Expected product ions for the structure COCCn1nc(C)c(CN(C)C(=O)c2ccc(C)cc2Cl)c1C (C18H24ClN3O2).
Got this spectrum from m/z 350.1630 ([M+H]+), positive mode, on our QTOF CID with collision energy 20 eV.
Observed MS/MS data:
- INTENSE (> 30 %): 167.119 [C9H15N2O+]
- MODERATE (5–30 %): 350.164 [C18H25ClN3O2+]	196.054 [C10H11ClNO+]	153.011 [C8H6ClO+]
CCS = 182.6
